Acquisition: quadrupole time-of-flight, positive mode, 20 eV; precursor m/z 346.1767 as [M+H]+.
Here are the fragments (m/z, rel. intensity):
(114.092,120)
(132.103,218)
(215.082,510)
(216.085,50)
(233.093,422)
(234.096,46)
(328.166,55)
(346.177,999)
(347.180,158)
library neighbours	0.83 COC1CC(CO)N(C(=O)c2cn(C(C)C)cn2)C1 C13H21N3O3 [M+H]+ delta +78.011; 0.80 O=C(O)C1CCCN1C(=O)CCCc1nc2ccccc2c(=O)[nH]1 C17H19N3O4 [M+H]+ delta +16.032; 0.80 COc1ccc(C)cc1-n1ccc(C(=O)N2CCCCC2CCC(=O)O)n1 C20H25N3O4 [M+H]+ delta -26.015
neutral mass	345.1689
candidate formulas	C18H23N3O4 (+1.6 ppm), C21H22F3N (-2.9 ppm), C13H24ClN7O2 (+4.1 ppm), C11H28FN5O2S2 (+7.5 ppm), C15H24F5NO2 (-9.6 ppm); 47 CHNOPSFCl formulas within 10 ppm
formula	C18H23N3O4
fragments	215.082 C12H11N2O2+; 132.103 C6H14NO2+; 114.092 C6H12NO+
smiles	COc1cccc(-c2nc(C(=O)N3CC(OC)CC3CO)c(C)[nH]2)c1
